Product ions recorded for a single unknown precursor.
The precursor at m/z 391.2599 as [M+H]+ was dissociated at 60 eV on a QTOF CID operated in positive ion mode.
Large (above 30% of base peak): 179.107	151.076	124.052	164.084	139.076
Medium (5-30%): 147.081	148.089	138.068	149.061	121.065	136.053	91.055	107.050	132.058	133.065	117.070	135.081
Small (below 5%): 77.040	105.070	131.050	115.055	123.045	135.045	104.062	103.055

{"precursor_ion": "C22H35N2O4+", "formula": "C22H34N2O4", "rdbe": "7", "groups": "amide, methoxy, tertiary amine, benzene ring, piperazine", "smiles": "COc1ccc(C(C)(C)C(=O)N2CCN(CC3CCOCC3)CC2)cc1OC", "name": "2-(3,4-dimethoxyphenyl)-2-methyl-1-{4-[(oxan-4-yl)methyl]piperazin-1-yl}propan-1-one"}
